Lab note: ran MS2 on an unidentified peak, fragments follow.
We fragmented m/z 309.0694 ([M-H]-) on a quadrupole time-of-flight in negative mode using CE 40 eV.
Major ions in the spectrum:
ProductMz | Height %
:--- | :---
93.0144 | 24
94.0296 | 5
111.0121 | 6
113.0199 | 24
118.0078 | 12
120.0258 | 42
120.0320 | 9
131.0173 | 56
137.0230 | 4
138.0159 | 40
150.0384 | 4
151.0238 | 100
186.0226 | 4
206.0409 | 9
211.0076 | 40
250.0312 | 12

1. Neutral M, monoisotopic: 310.0765
2. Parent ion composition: C14H11F2N2O4-
3. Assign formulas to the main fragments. 250.0312 C12H6F2NO3-; 151.0238 C8H3F2N-; 138.0159 C7H2F2N-; 120.0258 C7H3FN-; 113.0199 C6H3F2-; 94.0296 C5H4NO-; 93.0144 C6H2F-
4. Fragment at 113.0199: C6H3F2-
5. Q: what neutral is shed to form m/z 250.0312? C2H5NO
6. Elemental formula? C14H12F2N2O4
7. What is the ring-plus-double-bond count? 9
8. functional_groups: ester, amide, methoxy, benzene ring, aryl fluoride
9. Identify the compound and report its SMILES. COC(=O)C(NC(=O)c1cc(C)no1)c1cc(F)ccc1F
